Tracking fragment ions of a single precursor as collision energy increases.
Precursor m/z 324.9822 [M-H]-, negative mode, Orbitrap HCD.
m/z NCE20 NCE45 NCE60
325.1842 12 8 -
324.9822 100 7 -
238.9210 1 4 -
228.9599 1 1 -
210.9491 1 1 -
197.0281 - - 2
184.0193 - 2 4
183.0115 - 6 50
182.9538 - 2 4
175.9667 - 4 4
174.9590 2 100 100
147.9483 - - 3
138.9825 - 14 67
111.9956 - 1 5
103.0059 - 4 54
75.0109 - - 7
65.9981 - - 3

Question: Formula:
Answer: C10H12Cl2N2O4S
Question: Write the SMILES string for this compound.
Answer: O=S(=O)(Nc1cc(O)c(Cl)cc1Cl)N1CCOCC1
